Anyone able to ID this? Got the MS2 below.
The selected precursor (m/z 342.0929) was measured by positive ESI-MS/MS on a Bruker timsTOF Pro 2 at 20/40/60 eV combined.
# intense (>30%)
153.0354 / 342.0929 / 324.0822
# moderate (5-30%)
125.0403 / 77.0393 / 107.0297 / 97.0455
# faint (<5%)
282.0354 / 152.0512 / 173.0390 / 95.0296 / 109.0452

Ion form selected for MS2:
[M+H]+
m/z 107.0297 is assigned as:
C7H4F+
So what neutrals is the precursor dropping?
H2O (water) to 324.0822
What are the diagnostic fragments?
109.0452 = fluorobenzyl
Neutral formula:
C14H16FN3O4S
Contained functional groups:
carboxylic acid; sulfonamide; benzene ring; imidazole; aryl fluoride
Output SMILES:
CC(C)n1cnc(S(=O)(=O)NCc2cc(C(=O)O)ccc2F)c1
